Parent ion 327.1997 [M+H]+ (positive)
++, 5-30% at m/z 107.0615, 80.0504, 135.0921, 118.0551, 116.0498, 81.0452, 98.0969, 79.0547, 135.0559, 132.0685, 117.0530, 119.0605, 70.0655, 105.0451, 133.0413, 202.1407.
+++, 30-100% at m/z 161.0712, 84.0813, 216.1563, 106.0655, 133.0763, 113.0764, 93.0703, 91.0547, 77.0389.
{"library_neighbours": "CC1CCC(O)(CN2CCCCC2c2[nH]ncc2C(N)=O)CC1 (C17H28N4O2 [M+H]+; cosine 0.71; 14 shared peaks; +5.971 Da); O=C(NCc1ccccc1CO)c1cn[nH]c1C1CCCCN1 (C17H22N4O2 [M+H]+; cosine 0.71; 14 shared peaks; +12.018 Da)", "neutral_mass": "326.1918", "candidate_formulas": "C16H24F2N4O (+1.9 ppm), C15H29ClF2N2O (-3.8 ppm), C18H27FO4 (+9.5 ppm); 26 CHNOPSFCl formulas within 10 ppm", "formula": "C16H24F2N4O", "fragments": "216.1563 C12H20F2N+, 161.0712 C9H9N2O+, 84.0813 C5H10N+", "diagnostic_ions": "84.0813 = tetrahydropyridinium (piperidine type)", "rdbe": "6", "smiles": "NC(=O)c1cn[nH]c1C1CCCCN1CC1CCC(F)(F)CC1", "name": "5-{1-[(4,4-difluorocyclohexyl)methyl]piperidin-2-yl}-1H-pyrazole-4-carboxamide", "instrument": "Bruker timsTOF Pro 2", "collision_energy": "60 eV", "ccs": "175.8"}
